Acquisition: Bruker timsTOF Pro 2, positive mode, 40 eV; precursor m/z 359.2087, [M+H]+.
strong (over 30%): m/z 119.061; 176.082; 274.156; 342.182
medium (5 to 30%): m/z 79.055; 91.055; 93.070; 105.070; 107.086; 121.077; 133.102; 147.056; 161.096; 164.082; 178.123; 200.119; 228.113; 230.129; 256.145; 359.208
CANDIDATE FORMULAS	C19H26N4O3 (+2.6 ppm), C14H32FN2O5P (-5.2 ppm), C13H27N8O2P (+5.5 ppm), C15H32ClFN2O4 (-5.7 ppm), C16H30N4O3S (-6.8 ppm); 43 CHNOPSFCl formulas within 10 ppm
FORMULA	C19H26N4O3
SMILES	NC(=O)C1CCOC1CC1CCN(C(=O)c2ccnc(C3CC3)n2)CC1
